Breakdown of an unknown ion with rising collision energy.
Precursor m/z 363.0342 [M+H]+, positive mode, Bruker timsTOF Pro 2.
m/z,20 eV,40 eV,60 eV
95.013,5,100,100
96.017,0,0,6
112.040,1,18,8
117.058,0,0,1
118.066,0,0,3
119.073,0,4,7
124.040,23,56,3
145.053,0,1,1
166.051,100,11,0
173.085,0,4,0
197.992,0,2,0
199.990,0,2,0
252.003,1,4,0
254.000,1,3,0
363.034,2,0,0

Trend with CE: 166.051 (C8H8NO3+) dominant early, 95.013 (C5H3O2+) dominant late.
{"fragments": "166.051 C8H8NO3+; 124.040 C6H6NO2+; 112.040 C5H6NO2+; 95.013 C5H3O2+", "formula": "C16H15BrN2O3", "smiles": "C(CC(=O)N1CCc2ccc(Br)cc21)NC(=O)c1ccco1", "name": "N-[3-(6-bromo-2,3-dihydro-1H-indol-1-yl)-3-oxopropyl]furan-2-carboxamide"}
